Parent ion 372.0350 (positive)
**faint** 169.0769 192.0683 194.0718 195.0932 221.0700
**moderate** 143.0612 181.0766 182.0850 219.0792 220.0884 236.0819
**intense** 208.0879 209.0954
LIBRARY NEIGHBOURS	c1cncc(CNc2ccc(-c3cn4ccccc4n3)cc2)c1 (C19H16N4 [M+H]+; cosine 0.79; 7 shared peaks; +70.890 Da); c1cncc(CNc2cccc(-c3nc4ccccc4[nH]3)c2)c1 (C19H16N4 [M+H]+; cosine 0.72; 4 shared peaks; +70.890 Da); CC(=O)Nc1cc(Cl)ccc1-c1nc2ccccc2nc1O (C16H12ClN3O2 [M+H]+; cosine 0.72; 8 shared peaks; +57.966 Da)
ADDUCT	[M+H]+
FORMULA	C17H14BrN3O2
RDBE	12
SMILES	CCC(=O)Nc1cc(Br)ccc1-c1nc2ccccc2nc1O
INSTRUMENT	Bruker timsTOF Pro 2
COLLISION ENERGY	60 eV
CCS	174.3
